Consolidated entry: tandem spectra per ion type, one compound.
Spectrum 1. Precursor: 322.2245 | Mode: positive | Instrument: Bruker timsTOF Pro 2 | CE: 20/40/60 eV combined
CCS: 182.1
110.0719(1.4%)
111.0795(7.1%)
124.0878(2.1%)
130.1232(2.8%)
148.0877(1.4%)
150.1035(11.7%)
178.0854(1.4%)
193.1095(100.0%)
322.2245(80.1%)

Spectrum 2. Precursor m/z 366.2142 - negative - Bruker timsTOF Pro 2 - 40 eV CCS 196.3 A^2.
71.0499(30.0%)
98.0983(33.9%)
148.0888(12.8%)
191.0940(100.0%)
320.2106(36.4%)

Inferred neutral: 321.2172 from 322.2245 as [M+H]+; 321.2160 from 366.2142 as [M+HCOO]-
FORMULA: C16H27N5O2
FRAGMENTS: from the [M+H]+ precursor, 193.1095 C9H13N4O+; 150.1035 C8H12N3+; 111.0795 C7H11O+
SMILES: CC1(CC)CN(C(=O)NC2CCc3nc(CC)nn3C2)CCO1
